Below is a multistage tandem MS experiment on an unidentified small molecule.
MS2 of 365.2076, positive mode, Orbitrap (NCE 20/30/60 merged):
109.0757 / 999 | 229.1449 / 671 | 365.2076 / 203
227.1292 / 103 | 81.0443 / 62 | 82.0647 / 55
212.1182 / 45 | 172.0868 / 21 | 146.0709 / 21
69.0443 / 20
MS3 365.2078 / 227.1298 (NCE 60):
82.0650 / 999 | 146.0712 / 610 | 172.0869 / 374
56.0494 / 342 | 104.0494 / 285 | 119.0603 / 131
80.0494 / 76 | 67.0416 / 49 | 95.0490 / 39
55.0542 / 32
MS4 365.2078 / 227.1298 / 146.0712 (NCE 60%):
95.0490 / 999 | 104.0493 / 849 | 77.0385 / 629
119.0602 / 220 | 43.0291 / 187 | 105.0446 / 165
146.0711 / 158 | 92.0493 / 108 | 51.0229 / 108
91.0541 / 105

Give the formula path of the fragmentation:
C20H25N6O+, minus C7H10N2O gives C13H15N4+, minus C5H7N gives C8H8N3+
ADDUCT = [M+H]+
FORMULA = C20H24N6O
SMILES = CC(C)(C(=O)N1CCC(c2nc(-c3ccccc3)n[nH]2)CC1)c1cnc[nH]1
